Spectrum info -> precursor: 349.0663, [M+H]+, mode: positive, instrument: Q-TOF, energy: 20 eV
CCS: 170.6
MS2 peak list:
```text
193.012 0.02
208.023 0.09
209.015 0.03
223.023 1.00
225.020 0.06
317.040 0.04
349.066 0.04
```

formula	C16H13FN2O4S
smiles	C(C(=O)NCc1c(C(=O)OC)sc2cccc(F)c12)c1ccon1
